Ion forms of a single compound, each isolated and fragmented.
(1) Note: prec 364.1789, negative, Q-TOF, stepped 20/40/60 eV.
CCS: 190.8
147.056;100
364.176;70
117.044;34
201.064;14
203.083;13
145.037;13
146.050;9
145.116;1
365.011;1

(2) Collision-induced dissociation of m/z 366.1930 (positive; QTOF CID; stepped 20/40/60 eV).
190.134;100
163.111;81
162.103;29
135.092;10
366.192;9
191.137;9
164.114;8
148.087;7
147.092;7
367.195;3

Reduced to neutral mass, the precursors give 365.1862 from 364.1789 as [M-H]-, 365.1857 from 366.1930 as [M+H]+.
1. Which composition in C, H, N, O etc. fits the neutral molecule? C20H23N5O2
2. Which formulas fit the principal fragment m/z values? from the [M+H]+ precursor, 190.134 C11H16N3+; 162.103 C9H12N3+; 148.087 C8H10N3+; 147.092 C9H11N2+; 135.092 C8H11N2+
3. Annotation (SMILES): CCc1ncc2c(n1)CN(C(C)C(=O)N1CC(=O)Nc3ccccc31)CC2
4. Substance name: 4-(2-{2-ethyl-5H,6H,7H,8H-pyrido[3,4-d]pyrimidin-7-yl}propanoyl)-1,2,3,4-tetrahydroquinoxalin-2-one
